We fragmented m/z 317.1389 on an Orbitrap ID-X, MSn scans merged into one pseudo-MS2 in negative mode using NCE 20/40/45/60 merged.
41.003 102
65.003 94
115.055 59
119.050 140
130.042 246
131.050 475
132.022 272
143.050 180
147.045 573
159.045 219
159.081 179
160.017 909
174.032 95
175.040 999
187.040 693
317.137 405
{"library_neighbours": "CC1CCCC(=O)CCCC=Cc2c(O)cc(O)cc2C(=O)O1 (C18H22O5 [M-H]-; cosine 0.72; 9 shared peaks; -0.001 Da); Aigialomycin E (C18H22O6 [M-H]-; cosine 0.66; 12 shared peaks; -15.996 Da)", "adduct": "[M-H]-", "formula": "C18H22O5", "smiles": "CC1CCCC(=O)CCCC=Cc2cc(O)cc(O)c2C(=O)O1", "name": "(S,E)-Zearalenone", "reported_from": "Gibberella zeae, Fusarium roseum, Gibberella intricans, Fusarium solani and 3 more"}
